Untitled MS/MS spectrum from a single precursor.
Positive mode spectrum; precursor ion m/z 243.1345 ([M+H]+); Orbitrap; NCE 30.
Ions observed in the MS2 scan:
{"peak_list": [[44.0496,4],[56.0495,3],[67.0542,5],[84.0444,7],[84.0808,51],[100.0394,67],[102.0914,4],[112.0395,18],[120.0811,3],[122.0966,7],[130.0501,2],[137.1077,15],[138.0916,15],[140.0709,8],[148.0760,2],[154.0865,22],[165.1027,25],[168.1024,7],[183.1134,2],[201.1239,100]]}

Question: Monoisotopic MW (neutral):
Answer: 242.1267
Question: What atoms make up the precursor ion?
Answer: C11H19N2O4+
Question: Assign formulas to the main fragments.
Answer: 201.1239 C9H17N2O3+, 100.0394 C4H6NO2+, 84.0808 C5H10N+
Question: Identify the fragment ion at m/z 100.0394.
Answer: C4H6NO2+
Question: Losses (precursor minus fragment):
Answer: C2H2O (ketene) to 201.1239
Question: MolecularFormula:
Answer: C11H18N2O4
Question: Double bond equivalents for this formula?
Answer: 4
Question: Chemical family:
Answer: Organic acids and derivatives > Carboxylic acids and derivatives > Carboxylic acid derivatives
Question: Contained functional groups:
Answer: amide; imide
Question: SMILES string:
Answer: CC(=O)N(O)CCCCCN1C(=O)CCC1=O
Question: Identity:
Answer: UNII-73HDP58ZFK
